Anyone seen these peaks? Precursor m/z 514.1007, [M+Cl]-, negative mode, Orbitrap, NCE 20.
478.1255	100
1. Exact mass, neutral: 479.1315
2. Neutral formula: C25H22FN3O4S
3. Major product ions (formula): 478.1255 C25H21FN3O4S-
4. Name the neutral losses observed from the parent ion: ClH (hydrogen chloride) to 478.1255
5. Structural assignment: CC1Cc2ccccc2N1S(=O)(=O)c1ccc(F)c(C(=O)Nc2ccc3c(c2)CCC(=O)N3)c1
